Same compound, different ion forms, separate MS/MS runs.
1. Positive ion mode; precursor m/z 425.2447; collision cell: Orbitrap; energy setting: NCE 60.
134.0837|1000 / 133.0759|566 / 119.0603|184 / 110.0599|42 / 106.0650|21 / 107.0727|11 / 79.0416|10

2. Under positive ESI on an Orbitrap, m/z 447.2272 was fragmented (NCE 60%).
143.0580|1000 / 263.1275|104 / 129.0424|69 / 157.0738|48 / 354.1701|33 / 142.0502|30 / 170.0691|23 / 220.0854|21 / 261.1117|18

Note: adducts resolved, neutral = 424.2374 from 425.2447 as [M+H]+, 424.2380 from 447.2272 as [M+Na]+.
Anyone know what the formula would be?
C26H28N6
Main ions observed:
from the [M+Na]+ precursor, 354.1701 C20H21N5Na+; 263.1275 C14H16N4Na+; 157.0738 C8H10N2Na+; 143.0580 C7H8N2Na+; 129.0424 C6H6N2Na+
2D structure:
n1ccccc1CN(CCN(Cc1ccccn1)Cc1ccccn1)Cc1ccccn1
Compound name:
TPEN
